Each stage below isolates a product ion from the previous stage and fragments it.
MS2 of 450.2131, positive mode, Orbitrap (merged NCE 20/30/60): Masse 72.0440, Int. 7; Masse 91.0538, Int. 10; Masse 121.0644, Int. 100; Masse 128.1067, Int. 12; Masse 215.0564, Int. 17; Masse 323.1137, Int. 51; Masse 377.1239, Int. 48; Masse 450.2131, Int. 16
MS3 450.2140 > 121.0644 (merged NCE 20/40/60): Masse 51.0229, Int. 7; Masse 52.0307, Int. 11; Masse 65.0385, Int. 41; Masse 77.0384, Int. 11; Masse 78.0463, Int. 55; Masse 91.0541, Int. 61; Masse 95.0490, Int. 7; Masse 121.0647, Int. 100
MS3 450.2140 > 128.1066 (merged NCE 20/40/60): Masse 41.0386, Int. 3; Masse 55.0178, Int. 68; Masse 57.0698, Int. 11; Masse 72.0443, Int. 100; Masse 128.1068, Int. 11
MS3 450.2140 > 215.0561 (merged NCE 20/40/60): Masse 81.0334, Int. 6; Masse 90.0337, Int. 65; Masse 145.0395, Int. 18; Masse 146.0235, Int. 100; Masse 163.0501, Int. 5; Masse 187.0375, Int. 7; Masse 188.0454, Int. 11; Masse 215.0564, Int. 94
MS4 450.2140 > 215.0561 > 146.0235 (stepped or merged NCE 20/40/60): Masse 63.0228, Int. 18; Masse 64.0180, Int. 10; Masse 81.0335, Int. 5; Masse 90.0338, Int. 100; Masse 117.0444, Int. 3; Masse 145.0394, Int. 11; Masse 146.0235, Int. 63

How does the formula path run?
C24H28N5O4+ -(C16H19N5O3)-> C8H9O+
C24H28N5O4+ -(C17H14N4O3)-> C7H14NO+
C24H28N5O4+ -(C14H21NO2)-> C10H7N4O2+
Q: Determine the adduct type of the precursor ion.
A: [M+H]+
Q: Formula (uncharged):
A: C24H27N5O4
Q: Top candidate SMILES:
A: CCC(C)NC(=O)CCn1c(=O)c2ccccc2n2c(=O)n(Cc3cccc(OC)c3)nc12
